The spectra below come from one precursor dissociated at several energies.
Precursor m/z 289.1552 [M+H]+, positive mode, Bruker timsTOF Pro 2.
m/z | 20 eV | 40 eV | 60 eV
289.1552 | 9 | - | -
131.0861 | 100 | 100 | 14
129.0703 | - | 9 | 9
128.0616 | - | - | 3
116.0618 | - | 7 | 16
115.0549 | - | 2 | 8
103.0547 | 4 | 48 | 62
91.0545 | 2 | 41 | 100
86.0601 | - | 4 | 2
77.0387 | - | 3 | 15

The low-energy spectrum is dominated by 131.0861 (C10H11+), the high-energy spectrum by 91.0545 (C7H7+).
fragments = 131.0861 C10H11+, 116.0618 C9H8+, 103.0547 C8H7+, 91.0545 C7H7+, 77.0387 C6H5+
formula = C16H20N2O3
smiles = NC(=O)C1CN(C(=O)C2(c3ccccc3)CCC2)CCO1
